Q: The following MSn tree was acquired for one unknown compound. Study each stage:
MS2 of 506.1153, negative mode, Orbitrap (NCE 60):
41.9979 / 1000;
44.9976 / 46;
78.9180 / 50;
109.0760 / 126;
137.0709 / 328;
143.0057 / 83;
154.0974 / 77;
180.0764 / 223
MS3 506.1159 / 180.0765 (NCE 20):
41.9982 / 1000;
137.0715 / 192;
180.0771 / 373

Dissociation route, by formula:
C20H26ClFN3O7S-, minus C12H16ClFO5S gives C8H10N3O2-
Question: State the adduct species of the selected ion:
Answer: [M+HCOO]-
Question: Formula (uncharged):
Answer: C19H25ClFN3O5S
Question: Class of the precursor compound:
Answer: Halobenzenes
Question: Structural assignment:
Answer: CCC(C)C(NC(=O)OC(C)(C)C)c1nnc(S(=O)(=O)Cc2c(F)cccc2Cl)o1
